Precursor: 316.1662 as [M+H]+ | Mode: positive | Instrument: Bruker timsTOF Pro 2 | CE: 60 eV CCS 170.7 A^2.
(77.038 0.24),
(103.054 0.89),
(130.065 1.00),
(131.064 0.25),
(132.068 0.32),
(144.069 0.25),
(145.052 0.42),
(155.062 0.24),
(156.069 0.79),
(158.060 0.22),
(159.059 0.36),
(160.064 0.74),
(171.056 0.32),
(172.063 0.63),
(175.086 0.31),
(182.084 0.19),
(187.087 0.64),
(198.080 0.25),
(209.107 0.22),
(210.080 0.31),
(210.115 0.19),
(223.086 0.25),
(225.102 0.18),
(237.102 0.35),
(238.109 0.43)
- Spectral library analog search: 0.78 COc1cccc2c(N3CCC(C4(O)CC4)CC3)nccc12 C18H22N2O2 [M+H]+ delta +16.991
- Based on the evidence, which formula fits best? C17H21N3O3
- Identify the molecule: 2-[3-hydroxy-1-(5-methoxyisoquinolin-1-yl)piperidin-3-yl]acetamide
- Structural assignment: COc1cccc2c(N3CCCC(O)(CC(N)=O)C3)nccc12
